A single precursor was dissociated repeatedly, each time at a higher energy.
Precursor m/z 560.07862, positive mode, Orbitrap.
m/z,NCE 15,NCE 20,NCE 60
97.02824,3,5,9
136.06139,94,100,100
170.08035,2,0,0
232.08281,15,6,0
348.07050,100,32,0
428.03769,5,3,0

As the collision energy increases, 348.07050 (C10H15N5O7P+) gives way to 136.06139 (C5H6N5+) as the dominant ion.
1. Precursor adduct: [M+H]+
2. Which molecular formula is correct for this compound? C15H23N5O14P2
3. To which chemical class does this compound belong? Nucleosides, nucleotides, and analogues > Purine nucleotides > Purine ribonucleotides
4. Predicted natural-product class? Carbohydrates > Nucleosides > Purine nucleos(t)ides
5. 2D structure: OC1C(O)C(COP(=O)(O)OP(=O)(O)OCC(O)C(O)C(O)C=O)OC1n1cnc2c(N)ncnc21
6. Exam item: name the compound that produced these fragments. Adenosine 5'-diphosphoribose
